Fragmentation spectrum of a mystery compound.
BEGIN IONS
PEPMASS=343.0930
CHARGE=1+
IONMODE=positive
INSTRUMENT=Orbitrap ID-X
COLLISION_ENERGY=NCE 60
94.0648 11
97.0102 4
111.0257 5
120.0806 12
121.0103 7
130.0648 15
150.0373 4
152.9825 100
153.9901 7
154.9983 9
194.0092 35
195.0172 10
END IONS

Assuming [M+H]+, subtracting the adduct gives 343.0930 - 1.0073 = 342.0857 Da for the neutral.
Mass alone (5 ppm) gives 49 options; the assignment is C18H18N2OS2, error -1.0 ppm, RDBE 11.
Reading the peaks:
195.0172 C9H9NS2+, loss of C9H10NO
194.0092 C9H8NS2+, loss of C9H11NO
130.0648 C9H8N+, loss of C9H11NOS2
120.0806 C8H10N+, loss of C10H9NOS2
94.0648 C6H8N+, loss of C12H11NOS2
Substructures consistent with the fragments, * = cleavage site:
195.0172 *Cc1sc(C)nc1-c1cccs1
194.0092 *Cc1sc(C)nc1-c1cccs1
120.0806 *Nc1ccccc1CC
94.0648 *Nc1ccccc1*
Formula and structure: C18H18N2OS2; c1ccc(-c2nc(C)sc2CC(=O)Nc2ccccc2CC)s1
